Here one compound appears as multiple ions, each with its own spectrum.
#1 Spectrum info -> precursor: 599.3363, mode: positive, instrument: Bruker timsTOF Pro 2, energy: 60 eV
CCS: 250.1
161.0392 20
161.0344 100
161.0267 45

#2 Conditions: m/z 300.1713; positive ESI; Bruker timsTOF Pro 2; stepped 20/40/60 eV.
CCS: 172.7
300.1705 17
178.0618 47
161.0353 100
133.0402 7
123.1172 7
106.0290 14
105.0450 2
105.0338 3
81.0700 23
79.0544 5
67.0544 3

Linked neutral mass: 299.1645 from 599.3363 as [2M+H]+, 299.1640 from 300.1713 as [M+H]+
Question: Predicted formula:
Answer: C17H21N3O2
Question: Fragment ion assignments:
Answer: from the [2M+H]+ precursor, 161.0344 C8H5N2O2+
Question: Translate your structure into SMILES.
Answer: C(=O)(NC1C2CCCC1CCC2)c1n[nH]c2ccc(O)cc12
